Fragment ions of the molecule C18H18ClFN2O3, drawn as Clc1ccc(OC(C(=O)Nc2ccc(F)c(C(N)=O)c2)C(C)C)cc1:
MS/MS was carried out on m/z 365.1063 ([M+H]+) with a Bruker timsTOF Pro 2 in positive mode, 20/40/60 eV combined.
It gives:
mass	norm. int. (%)	label
121.009	24	C7H2FO+
133.040	36
155.062	25	C9H12Cl+
164.015	70	C8H3FNO2+
181.041	100	C10H10ClO+
183.058	40
206.062	31	C11H9FNO2+
365.107	26	C18H19ClFN2O3+
